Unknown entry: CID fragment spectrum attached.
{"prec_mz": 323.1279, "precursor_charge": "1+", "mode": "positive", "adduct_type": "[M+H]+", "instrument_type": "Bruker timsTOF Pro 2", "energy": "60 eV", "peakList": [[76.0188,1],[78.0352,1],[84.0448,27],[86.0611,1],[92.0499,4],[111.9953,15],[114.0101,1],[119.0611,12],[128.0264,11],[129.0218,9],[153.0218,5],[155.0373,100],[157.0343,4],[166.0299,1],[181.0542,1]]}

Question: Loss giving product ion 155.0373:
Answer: C8H12N2O2
Question: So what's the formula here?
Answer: C15H19ClN4O2
Question: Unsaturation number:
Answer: 8
Question: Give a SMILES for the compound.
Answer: O=C1CCC(CC(=O)N2CCN(c3ncccc3Cl)CC2)N1
